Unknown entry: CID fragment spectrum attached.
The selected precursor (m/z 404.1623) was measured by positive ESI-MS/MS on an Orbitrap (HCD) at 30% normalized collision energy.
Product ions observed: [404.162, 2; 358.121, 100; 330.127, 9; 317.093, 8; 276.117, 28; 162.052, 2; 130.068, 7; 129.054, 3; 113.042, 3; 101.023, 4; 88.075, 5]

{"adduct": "[M+H]+", "formula": "C20H25N3O4S", "groups": "ester, amide, methoxy, benzene ring, piperidine", "smiles": "CCOC(=O)CCC(=O)N1CCC(c2nnc(-c3ccccc3OC)s2)CC1"}
